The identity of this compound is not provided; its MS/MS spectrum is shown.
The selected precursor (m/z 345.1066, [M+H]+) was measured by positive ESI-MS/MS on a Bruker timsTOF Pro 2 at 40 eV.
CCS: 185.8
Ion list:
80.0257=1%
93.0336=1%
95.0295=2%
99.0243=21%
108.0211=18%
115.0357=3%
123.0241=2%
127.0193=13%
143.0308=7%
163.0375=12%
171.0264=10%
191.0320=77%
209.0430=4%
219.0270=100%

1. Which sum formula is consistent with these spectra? C15H15F3N2O4
2. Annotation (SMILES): CCc1onc(C)c1NC(=O)c1cc(O)cc(OCC(F)(F)F)c1
